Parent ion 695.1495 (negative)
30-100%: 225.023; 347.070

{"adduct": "[2M-H]-", "neutral_mass": "348.0780", "formula": "C16H16N2O5S", "name": "7-[(2-hydroxy-6-methylpyridin-3-yl)sulfamoyl]-2,3-dihydro-1H-indene-5-carboxylic acid", "smiles": "c12c(cc(C(=O)O)cc1S(=O)(=O)Nc1ccc(C)nc1O)CCC2", "instrument": "Bruker timsTOF Pro 2", "collision_energy": "40 eV", "ccs": "237.1"}
